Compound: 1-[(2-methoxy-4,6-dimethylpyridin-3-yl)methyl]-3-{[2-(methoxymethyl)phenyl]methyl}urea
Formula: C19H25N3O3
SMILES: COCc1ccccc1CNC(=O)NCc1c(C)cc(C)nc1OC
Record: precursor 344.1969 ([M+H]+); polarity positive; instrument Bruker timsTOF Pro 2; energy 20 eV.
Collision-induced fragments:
105.070;4 C8H9+
120.081;20 C8H10N+
138.092;23 C8H12NO+
150.092;100 C9H12NO+
152.107;10 C9H14NO+
193.098;7 C10H13N2O2+
213.075;3
312.171;15 C18H22N3O2+
344.197;4 C19H26N3O3+
Collision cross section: 178.1
